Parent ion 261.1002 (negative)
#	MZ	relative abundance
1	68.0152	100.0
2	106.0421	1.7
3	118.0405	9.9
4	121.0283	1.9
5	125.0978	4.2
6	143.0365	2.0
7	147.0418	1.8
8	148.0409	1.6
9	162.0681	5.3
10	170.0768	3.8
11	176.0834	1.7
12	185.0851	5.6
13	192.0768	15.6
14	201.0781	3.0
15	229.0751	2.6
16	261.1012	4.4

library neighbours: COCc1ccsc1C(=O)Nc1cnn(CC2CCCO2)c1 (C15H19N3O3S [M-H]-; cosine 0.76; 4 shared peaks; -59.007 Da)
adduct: [M-H]-
formula: C12H14N4O3
fragments: 185.0851 C10H9N4-; 118.0405 C6H4N3-; 68.0152 C3H2NO-
rdbe: 8
name: N-[5-(oxan-3-yl)-1H-pyrazol-3-yl]-1,2-oxazole-3-carboxamide
smiles: O=C(Nc1cc(C2CCCOC2)[nH]n1)c1ccon1
instrument: Bruker timsTOF Pro 2
collision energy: stepped 20/40/60 eV
ccs: 163.1
